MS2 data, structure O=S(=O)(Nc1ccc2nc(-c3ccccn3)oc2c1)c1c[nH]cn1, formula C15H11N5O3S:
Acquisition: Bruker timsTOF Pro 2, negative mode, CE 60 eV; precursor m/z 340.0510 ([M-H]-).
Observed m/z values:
peak_mz = np.array([65.015, 65.017, 66.023, 67.032, 82.019, 129.986, 208.050, 235.062])
I = np.array([9, 5, 41, 32, 100, 4, 3, 4])
